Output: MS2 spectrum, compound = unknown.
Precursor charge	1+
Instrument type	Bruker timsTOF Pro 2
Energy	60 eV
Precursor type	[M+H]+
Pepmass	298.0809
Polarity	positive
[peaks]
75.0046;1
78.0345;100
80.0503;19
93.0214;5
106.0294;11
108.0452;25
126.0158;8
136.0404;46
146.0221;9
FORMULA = C13H10F3N3O2
SMILES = COc1ncccc1C(=O)Nc1cc(C(F)(F)F)ccn1
